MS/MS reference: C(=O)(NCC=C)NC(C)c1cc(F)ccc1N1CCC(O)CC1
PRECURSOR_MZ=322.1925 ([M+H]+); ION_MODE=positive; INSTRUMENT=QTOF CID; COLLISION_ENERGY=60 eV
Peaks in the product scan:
[
(162.0715 | 100)
(148.0559 | 77)
(150.0715 | 66)
(135.0482 | 53)
(149.0632 | 39)
(204.1185 | 28)
(136.0555 | 27)
(109.0450 | 18)
(188.0874 | 17)
(178.1033 | 16)
(176.0868 | 16)
(130.0653 | 13)
(189.0944 | 13)
(174.0716 | 13)
(202.1029 | 12)
(161.0635 | 11)
]
